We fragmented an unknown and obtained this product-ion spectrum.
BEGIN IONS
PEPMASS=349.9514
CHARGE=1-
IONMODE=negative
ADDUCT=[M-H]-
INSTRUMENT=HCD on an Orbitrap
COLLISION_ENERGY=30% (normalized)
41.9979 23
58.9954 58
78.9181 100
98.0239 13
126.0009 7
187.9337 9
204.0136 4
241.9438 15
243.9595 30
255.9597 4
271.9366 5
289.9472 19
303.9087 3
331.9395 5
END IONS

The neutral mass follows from [M-H]- as 349.9514 + 1.0073 = 350.9587 Da.
Elemental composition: C11H14BrNO3S2, -3.3 ppm, RDBE 5.
Interpreting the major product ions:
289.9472 C9H9BrNO3S-, loss of C2H4S
98.0239 C4H4NO2-, loss of C7H9BrOS2
78.9181 Br-, loss of C11H13NO3S2; bromide
58.9954 C2H3S-, loss of C9H10BrNO3S
41.9979 CNO-, loss of C10H13BrO2S2; cyanate
Compound: O=C(NCC1(O)CSCCSC1)c1ccc(Br)o1; Formula: C11H14BrNO3S2
